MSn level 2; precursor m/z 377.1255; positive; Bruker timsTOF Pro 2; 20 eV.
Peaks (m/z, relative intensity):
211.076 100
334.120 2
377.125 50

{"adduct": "[M+H]+", "neutral_mass": "376.1172", "precursor_ion": "C20H17N4O4+", "formula": "C20H16N4O4", "rdbe": "15", "groups": "benzene ring; pyrimidine", "smiles": "Cc1cc(Oc2ccccc2)ccc1-c1nc(-c2cn(C)c(=O)[nH]c2=O)no1", "name": "1-methyl-5-[5-(2-methyl-4-phenoxyphenyl)-1,2,4-oxadiazol-3-yl]-1,2,3,4-tetrahydropyrimidine-2,4-dione"}
